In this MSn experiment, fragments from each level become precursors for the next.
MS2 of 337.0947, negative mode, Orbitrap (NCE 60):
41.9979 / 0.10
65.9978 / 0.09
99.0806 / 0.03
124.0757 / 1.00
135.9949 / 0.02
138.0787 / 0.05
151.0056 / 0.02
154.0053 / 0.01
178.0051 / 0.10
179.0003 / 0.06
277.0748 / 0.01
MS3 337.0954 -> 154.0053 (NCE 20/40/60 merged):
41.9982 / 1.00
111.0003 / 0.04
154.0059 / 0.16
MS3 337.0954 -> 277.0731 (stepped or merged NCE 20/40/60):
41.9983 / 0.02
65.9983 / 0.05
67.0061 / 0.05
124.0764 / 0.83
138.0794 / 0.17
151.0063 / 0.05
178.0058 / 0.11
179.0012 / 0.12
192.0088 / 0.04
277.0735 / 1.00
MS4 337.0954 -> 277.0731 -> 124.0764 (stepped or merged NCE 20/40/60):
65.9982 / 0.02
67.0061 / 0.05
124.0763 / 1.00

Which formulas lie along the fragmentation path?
C16H18ClN2O4- -(C9H13NO3)-> C7H5ClNO-
C16H18ClN2O4- -(C2H4O2)-> C14H14ClN2O2- -(C7H4ClNO)-> C7H10NO-
- Adduct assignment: [M-H]-
- Molecular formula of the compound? C16H19ClN2O4
- Elucidated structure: COC(=O)C1=NN(C(=O)c2cccc(Cl)c2)C(O)(C(C)(C)C)C1
